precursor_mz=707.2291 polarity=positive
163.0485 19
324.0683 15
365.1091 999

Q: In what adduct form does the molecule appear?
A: [2M+Na]+
Q: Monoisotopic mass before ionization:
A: 342.1191
Q: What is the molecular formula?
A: C16H17F3N2O3
Q: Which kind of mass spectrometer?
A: Bruker timsTOF Pro 2
Q: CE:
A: 20/40/60 eV combined
Q: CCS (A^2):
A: 240.5
